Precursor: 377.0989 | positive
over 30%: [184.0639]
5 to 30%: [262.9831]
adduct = [M+H]+
formula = C17H21BrN4O
fragments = 262.9831 C11H8BrN2O+; 184.0639 C11H8N2O+
groups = amide, secondary amine, benzene ring, pyrrolidine, pyrazole, aryl bromide
smiles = CNCC1CCN(C(=O)c2cc(C)n(-c3ccc(Br)cc3)n2)C1
instrument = Bruker timsTOF Pro 2
collision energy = 40 eV
ccs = 178.2
